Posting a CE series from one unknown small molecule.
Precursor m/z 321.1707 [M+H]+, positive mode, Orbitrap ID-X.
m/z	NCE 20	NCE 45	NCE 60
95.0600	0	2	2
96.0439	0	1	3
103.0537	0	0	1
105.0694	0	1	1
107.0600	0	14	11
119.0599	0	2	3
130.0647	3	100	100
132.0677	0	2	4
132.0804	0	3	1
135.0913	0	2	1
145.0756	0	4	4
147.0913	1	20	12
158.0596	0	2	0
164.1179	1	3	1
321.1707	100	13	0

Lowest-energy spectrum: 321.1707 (C19H21N4O+) on top. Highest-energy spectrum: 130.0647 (C9H8N+) on top.
Question: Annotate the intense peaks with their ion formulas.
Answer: 147.0913 C9H11N2+, 130.0647 C9H8N+, 107.0600 C6H7N2+
Question: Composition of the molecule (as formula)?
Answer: C19H20N4O
Question: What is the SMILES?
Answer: n1(CC(=O)NC2CCN(c3ccccn3)C2)ccc2ccccc21
